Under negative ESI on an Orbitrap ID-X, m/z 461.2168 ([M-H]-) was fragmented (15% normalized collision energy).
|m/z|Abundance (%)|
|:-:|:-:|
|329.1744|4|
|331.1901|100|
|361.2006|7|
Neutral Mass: 462.2254
Formula: C25H34O8
Fragments: 361.2006 C21H29O5-, 331.1901 C20H27O4-, 329.1744 C20H25O4-
Smiles: CC12CCC(=O)C=C1CCC1C2C(O)CC2(C)C1CCC2(O)C(=O)COC(=O)CCC(=O)O
Name: hydrocortisone hemisuccinate
